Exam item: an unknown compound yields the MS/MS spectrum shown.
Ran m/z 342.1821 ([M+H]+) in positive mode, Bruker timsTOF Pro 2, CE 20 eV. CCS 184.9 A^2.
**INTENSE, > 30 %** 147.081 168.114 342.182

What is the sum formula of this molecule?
C19H23N3O3
Assigned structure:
Cc1noc(C2CCN(C(=O)C3CCCc4c(O)cccc43)CC2)n1
